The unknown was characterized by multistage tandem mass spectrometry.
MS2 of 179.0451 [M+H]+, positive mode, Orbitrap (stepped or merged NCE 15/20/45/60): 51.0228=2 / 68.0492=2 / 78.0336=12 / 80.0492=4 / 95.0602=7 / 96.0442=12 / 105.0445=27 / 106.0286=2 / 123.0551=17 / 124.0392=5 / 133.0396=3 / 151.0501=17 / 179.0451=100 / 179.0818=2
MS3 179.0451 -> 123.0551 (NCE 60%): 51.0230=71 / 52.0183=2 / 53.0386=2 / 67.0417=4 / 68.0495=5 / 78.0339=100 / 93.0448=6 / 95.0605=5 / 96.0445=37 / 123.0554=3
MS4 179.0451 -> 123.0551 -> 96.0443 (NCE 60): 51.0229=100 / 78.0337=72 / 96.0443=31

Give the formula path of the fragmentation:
C8H7N2O3+ -(C2O2)-> C6H7N2O+ -(CHN)-> C5H6NO+
What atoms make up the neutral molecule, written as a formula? C8H6N2O3. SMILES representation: O=C1Cc2c(C(=O)O)ccnc2N1.
